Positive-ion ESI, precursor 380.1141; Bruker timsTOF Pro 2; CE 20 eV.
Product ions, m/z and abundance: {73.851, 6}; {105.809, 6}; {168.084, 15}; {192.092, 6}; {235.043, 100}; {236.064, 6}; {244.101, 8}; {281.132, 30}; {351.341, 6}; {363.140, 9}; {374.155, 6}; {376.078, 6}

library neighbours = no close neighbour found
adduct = [M+H]+
formula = C18H21NO6S
smiles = Cc1ccc(S(=O)(=O)Nc2ccc(C(=O)O)cc2OCCCO)c(C)c1
name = 4-(2,4-dimethylbenzenesulfonamido)-3-(3-hydroxypropoxy)benzoic acid
